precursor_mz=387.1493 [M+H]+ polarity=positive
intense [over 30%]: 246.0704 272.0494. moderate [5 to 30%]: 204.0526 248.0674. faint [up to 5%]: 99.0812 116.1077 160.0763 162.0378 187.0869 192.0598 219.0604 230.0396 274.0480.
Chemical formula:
C19H22N4O3S
Formula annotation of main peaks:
272.0494 C13H10N3O2S+; 246.0704 C12H12N3OS+; 230.0396 C11H8N3OS+
Which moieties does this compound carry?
lactam, urea, benzene ring, thiazole
What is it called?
3-[4-(2-oxo-1,2,3,4-tetrahydroquinolin-6-yl)-1,3-thiazol-2-yl]-1-[1-(oxolan-3-yl)ethyl]urea
Proposed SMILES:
O=C(Nc1nc(-c2ccc3c(c2)CCC(=O)N3)cs1)NC(C)C1CCOC1
Instrument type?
Bruker timsTOF Pro 2
CE:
40 eV
Collision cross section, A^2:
198.9
